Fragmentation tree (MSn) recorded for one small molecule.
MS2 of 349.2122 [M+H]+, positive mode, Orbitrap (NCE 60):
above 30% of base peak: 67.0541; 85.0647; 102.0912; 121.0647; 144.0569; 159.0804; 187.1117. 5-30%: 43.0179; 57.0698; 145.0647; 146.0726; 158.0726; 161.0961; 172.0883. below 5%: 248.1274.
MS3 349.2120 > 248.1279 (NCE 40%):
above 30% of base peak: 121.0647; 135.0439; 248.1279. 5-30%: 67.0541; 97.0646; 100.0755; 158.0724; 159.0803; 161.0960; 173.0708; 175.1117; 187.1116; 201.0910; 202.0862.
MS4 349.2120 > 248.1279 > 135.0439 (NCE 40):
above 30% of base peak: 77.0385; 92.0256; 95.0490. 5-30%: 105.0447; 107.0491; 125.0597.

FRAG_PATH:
C19H29N2O4+ -(C5H11NO)-> C14H18NO3+
Q: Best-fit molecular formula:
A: C19H28N2O4
Q: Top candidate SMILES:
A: COc1ccc(C2(CNC(=O)NC3CCOCC3)CCOCC2)cc1
